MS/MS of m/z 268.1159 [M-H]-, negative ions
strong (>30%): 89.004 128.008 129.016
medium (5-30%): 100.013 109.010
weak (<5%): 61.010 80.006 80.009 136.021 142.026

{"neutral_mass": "269.1227", "candidate_formulas": "C7H17F2N7S (-0.9 ppm), C14H17F2NO2 (+1.6 ppm), C9H15N7O3 (-1.7 ppm), C8H19N3O7 (+3.3 ppm); 16 CHNOPSFCl formulas within 10 ppm", "formula": "C14H17F2NO2", "smiles": "CCN(C(=O)c1c(O)cc(F)cc1F)C1CCCC1", "instrument": "Bruker timsTOF Pro 2", "collision_energy": "60 eV", "ccs": "159.3"}
